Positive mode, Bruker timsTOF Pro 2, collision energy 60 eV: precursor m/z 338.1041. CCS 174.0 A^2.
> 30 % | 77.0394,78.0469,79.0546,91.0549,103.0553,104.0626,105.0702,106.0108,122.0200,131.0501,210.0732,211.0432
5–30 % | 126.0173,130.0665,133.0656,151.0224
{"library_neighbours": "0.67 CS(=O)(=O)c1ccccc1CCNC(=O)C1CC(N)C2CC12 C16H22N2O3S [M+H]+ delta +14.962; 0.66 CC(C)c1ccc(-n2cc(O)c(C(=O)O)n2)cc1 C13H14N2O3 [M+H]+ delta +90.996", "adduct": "[M+H]+", "neutral_mass": "337.0959", "formula": "C14H18F3NO3S", "fragments": "211.0432 C10H11O3S+; 122.0200 C4H3F3N+; 106.0108 C3H2F2NO+; 105.0702 C8H9+; 104.0626 C8H8+", "smiles": "CCc1ccc(C(=O)N(CC)CC(F)(F)F)cc1S(C)(=O)=O"}
